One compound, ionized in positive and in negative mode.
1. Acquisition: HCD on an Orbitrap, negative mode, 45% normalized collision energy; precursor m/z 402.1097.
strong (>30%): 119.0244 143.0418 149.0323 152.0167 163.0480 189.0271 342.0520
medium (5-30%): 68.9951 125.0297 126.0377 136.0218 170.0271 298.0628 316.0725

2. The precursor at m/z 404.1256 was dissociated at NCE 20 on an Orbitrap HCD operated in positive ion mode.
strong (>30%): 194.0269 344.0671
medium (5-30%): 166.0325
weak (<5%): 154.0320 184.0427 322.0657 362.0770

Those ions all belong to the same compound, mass 403.1170 from 402.1097 as [M-H]-; 403.1183 from 404.1256 as [M+H]+.
{"formula": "C17H20F3N3O3S", "fragments": "from the [M-H]- precursor, 298.0628 C13H11F3N3S-, 68.9951 CF3-", "smiles": "Cc1sc(NC(=O)Cn2nc(C(F)(F)F)cc2C)c(C(=O)OC(C)C)c1C"}
